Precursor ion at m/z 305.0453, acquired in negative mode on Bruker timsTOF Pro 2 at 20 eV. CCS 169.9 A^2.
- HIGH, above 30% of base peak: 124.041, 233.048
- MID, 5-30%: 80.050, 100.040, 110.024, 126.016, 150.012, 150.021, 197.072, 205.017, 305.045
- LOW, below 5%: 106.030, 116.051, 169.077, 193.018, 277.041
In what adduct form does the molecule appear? [M-H]-
So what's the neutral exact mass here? 306.0520
Elemental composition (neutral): C13H11ClN4O3
What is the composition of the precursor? C13H10ClN4O3-
Assign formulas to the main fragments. 110.024 C5H4NO2-; 100.040 C4H6NO2-
Predicted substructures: carboxylic acid; amide; benzene ring; aryl chloride
Propose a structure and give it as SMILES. Clc1ccccc1-n1cc(C(=O)NC2(C(=O)O)CC2)nn1
Name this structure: 1-[1-(2-chlorophenyl)-1H-1,2,3-triazole-4-amido]cyclopropane-1-carboxylic acid
